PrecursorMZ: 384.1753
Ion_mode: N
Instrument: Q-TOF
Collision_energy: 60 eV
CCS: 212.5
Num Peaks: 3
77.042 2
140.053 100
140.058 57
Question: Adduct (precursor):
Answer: [M-H]-
Question: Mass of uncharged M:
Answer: 385.1824
Question: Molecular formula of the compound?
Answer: C21H27N3O2S
Question: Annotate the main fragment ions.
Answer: 140.053 C7H10NS-
Question: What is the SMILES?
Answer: CC1CCN(C(=O)c2ccc(NC(=O)c3cnc(C(C)(C)C)s3)cc2)CC1
